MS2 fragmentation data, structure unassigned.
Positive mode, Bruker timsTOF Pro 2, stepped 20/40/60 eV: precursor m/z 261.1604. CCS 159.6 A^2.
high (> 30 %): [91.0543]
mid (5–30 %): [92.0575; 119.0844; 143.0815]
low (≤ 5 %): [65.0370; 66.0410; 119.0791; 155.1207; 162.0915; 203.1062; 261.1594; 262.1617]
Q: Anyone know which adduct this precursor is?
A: [M+H-NH3]+
Q: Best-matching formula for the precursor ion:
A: C15H21N2O2+
Q: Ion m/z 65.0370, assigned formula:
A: C5H5+
Q: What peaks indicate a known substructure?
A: 91.0543 = benzyl/tropylium
Q: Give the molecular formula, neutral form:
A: C15H23N3O2
Q: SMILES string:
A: CC(CNC(=O)C(NC(N)=O)C(C)C)c1ccccc1
